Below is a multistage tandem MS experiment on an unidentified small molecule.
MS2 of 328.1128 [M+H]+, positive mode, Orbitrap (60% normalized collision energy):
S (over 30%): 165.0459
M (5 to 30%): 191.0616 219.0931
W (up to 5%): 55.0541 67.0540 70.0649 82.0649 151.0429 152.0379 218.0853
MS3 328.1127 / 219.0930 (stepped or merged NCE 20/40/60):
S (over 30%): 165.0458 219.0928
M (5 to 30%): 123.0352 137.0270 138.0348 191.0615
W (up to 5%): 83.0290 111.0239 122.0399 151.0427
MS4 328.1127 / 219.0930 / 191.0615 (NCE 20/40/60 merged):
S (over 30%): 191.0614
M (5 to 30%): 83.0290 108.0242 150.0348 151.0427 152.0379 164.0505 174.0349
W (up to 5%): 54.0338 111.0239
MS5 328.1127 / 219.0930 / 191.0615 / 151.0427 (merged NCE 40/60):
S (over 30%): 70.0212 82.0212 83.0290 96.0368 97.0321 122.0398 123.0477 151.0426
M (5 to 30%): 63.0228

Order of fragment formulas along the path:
C14H19FN3O3S+, minus C2H7NO2S gives C12H12FN2O+, minus C2H4 gives C10H8FN2O+, minus C2H2N gives C8H6FNO+
Formula	C14H18FN3O3S
Name	N-[1-(6-fluoro-1,3-benzoxazol-2-yl)piperidin-4-yl]-N-methylmethanesulfonamide
Smiles	CN(C1CCN(c2nc3ccc(F)cc3o2)CC1)S(C)(=O)=O
